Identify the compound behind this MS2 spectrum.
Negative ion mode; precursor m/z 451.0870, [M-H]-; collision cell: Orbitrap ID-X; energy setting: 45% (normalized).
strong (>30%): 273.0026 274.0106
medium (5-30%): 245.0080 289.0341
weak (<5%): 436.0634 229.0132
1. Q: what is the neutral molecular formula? C20H20O12
2. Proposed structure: OCC1OC(Oc2cc(O)c3c(=O)c4c(O)ccc(O)c4oc3c2OC)C(O)C(O)C1O
